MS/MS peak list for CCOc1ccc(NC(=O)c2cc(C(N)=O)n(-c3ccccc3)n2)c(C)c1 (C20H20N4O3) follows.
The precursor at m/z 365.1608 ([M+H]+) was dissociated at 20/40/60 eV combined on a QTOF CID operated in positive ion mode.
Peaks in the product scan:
365.1614  17 C20H21N4O3+
232.0721  3
214.0620  100 C11H8N3O2+
171.0557  17 C10H7N2O+
143.0605  5 C9H7N2+
142.0530  6 C9H6N2+
116.0500  13 C8H6N+
77.0392  3 C6H5+
